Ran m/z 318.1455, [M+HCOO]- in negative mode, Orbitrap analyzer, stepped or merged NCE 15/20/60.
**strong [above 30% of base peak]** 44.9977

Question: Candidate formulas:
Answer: C10H20ClN7 (+1.6 ppm), C15H19N3O2 (-1.6 ppm), C7H21ClFN7O (-2.6 ppm), C10H19F4N3O (+3.2 ppm), C8H16FN9O (+4.1 ppm); 8 CHNOPSFCl formulas within 5 ppm
Question: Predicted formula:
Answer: C15H19N3O2
Question: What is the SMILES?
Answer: CCc1nn(C)cc1C(=O)NCc1ccc(CO)cc1
